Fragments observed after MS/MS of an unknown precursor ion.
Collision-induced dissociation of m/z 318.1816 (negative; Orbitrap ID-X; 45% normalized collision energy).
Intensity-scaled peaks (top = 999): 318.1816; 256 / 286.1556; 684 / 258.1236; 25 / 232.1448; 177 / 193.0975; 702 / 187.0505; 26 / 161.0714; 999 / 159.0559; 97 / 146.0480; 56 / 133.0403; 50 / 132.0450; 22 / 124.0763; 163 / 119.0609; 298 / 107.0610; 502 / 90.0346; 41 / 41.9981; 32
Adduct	[M-H]-
Formula	C17H25N3O3
Smiles	COC(C)C(=O)Nc1cccc(NC(=O)CCC2CCNC2)c1
